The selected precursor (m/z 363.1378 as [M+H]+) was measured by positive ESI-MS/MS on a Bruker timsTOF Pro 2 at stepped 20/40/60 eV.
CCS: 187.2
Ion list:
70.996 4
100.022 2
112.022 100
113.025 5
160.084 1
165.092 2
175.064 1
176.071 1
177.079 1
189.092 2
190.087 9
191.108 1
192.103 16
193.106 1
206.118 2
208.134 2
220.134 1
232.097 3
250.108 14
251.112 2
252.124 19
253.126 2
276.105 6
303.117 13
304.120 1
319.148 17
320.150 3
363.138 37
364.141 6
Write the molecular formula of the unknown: C18H22N2O4S
Molecular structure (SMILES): COc1cc2c(cc1OC)C(CC(=O)O)N(Cc1cnc(C)s1)CC2
